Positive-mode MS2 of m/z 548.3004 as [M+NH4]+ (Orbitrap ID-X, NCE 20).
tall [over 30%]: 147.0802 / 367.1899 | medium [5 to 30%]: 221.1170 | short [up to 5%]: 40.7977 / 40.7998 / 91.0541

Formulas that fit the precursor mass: C33H38O6 (-0.5 ppm), C32H33F3N4 (+1.6 ppm), C24H47ClO8S (-2.7 ppm), C25H42F4O5S (-4.4 ppm); 141 CHNOPSFCl formulas within 5 ppm
So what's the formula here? C33H38O6
What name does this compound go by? Glycerol phenylbutyrate
Elucidated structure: O=C(CCCc1ccccc1)OCC(COC(=O)CCCc1ccccc1)OC(=O)CCCc1ccccc1
